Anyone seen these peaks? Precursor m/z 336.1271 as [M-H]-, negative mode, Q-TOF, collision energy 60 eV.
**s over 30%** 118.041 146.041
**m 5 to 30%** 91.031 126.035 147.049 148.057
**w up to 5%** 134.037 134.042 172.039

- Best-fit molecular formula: C18H16FN5O
- Which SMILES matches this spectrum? CC(NC(=O)Cc1c[nH]c2cc(F)ccc12)c1nnc2ccccn12
